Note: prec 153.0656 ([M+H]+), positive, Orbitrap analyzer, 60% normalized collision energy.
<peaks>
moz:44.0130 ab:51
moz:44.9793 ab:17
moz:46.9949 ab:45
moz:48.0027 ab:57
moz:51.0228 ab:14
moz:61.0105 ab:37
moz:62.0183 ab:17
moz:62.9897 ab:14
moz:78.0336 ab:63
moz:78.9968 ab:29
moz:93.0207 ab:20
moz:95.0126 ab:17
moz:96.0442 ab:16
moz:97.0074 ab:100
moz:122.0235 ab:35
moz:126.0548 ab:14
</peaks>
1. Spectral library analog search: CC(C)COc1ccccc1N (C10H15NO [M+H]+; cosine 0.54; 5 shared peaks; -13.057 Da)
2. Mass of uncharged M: 152.0586
3. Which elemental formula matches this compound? C7H8N2O2
